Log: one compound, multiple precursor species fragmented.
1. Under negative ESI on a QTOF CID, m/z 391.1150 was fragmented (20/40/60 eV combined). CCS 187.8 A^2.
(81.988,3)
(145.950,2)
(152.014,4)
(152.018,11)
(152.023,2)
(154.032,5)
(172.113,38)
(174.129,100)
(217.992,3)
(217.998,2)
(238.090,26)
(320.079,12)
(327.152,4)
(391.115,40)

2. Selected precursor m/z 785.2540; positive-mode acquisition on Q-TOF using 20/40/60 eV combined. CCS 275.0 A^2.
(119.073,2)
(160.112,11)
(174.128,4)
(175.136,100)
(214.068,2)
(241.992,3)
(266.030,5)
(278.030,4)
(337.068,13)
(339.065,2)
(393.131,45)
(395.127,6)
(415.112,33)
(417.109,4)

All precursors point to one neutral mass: 392.1223 from 391.1150 as [M-H]-; 392.1234 from 785.2540 as [2M+H]+.
Molecular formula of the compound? C19H24N2O3S2. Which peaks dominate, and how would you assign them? from the [2M+H]+ precursor, 337.068 C15H17N2O3S2+, 266.030 C12H12NO2S2+, 175.136 C12H17N+, 174.128 C12H16N+, 160.112 C11H14N+. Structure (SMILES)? c1cc2c(cc1C(C)(C)C)CCN2S(=O)(=O)c1ccc(CNC(C)=O)s1.
